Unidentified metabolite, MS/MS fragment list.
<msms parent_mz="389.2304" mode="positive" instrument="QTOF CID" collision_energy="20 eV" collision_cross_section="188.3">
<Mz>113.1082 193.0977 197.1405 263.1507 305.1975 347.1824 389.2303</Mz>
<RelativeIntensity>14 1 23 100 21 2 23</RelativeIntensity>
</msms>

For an [M+H]+ ion, the uncharged species has mass 389.2304 - 1.0073 = 388.2231 Da.
61 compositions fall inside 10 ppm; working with C19H28N6O3 (+2.2 ppm; RDBE 9).
My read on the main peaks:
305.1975 C16H25N4O2+, loss of C3H4N2O
263.1507 C13H19N4O2+, loss of C6H10N2O
197.1405 C9H17N4O+, loss of C10H12N2O2
113.1082 C6H13N2+, loss of C13H16N4O3
So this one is 4-[1-(3-methyl-1,2,4-oxadiazol-5-yl)ethyl]-N-{[2-(propan-2-yloxy)pyridin-4-yl]methyl}piperazine-1-carboxamide, C19H28N6O3, with SMILES Cc1noc(C(C)N2CCN(C(=O)NCc3ccnc(OC(C)C)c3)CC2)n1.
